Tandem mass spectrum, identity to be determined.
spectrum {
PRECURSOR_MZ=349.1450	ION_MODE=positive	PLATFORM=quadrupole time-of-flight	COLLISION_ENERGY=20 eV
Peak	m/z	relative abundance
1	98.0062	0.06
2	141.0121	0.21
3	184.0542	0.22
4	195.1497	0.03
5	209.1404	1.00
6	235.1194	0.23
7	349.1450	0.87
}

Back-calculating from [M+H]+, 349.1450 - 1.0073 yields a neutral mass of 348.1377 Da.
Formula: C15H20N6O2S, +2.5 ppm, RDBE 9 (one of 80 candidates at 10 ppm).
Working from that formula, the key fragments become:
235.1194 C11H15N4O2+, loss of C4H6N2S
209.1404 C10H17N4O+, loss of C5H4N2OS
184.0542 C7H10N3OS+, loss of C8H11N3O
141.0121 C5H5N2OS+, loss of C10H16N4O
98.0062 C4H4NS+, loss of C11H17N5O2
Annotated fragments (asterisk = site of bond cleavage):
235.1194 *C(=O)N1CCOC(c2ccnc(N(C)C)n2)C1
209.1404 *N1CCOC(c2ccnc(N(C)C)n2)C1
141.0121 *C(=O)NCc1cscn1
98.0062 *Cc1cscn1
Best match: CN(C)c1nccc(C2CN(C(=O)NCc3cscn3)CCO2)n1 [C15H20N6O2S]
Spatial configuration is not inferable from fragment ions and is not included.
